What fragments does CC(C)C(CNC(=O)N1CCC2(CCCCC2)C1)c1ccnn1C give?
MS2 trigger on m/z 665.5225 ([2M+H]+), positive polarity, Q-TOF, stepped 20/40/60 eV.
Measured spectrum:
140.144 6
166.123 29
333.265 100
CCS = 270.5
